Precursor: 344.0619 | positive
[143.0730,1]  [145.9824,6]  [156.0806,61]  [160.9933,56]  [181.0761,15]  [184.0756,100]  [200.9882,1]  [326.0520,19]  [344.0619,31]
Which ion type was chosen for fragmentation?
[M+H]+
Best-fit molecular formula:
C17H14ClN3OS
What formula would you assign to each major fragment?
326.0520 C17H13ClN3S+; 184.0756 C12H10NO+; 181.0761 C12H9N2+; 160.9933 C5H6ClN2S+; 156.0806 C11H10N+
Proposed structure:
c1cc(NCC(=O)NN=Cc2ccc(Cl)s2)c2ccccc2c1
Instrument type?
Orbitrap ID-X
Which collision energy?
NCE 15%
